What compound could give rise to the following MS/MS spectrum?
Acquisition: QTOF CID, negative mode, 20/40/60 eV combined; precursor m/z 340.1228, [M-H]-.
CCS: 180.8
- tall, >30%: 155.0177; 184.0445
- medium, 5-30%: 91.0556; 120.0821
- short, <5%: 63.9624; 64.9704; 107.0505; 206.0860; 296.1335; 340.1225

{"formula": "C16H23NO5S", "smiles": "COC1CCC(N(C)S(=O)(=O)c2cc(C)ccc2C(=O)O)CC1"}
